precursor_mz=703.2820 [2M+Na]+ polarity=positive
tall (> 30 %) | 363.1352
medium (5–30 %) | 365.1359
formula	C16H24N2O4S
fragments	363.1352 C16H24N2NaO4S+
instrument	Bruker timsTOF Pro 2
collision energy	40 eV
ccs	240.4
